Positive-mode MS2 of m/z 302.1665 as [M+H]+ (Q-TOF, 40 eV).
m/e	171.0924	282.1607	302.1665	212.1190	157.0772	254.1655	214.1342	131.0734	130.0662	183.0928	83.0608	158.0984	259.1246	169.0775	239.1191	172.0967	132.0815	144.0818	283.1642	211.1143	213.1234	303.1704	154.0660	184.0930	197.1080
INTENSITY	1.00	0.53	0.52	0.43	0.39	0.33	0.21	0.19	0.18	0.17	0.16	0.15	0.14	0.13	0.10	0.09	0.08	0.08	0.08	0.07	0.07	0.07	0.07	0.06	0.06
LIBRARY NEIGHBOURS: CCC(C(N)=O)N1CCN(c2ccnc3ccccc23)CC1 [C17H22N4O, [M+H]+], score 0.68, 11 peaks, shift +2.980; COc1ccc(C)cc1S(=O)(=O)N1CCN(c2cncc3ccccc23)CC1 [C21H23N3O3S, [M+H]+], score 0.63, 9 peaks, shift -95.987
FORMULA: C17H20FN3O
FRAGMENTS: 282.1607 C17H20N3O+; 254.1655 C16H20N3+; 214.1342 C13H16N3+; 171.0924 C8H12FN2O+; 157.0772 C7H10FN2O+
SMILES: CC(C)(F)C(=O)N1CCN(c2cncc3ccccc23)CC1
